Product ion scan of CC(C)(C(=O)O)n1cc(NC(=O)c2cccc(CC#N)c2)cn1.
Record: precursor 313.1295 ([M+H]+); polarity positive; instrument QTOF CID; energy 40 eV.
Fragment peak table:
- (116.0498;15)
- (144.0449;100)
- (200.0823;2)
- (227.0929;15)
- (267.1249;8)
CCS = 182.8
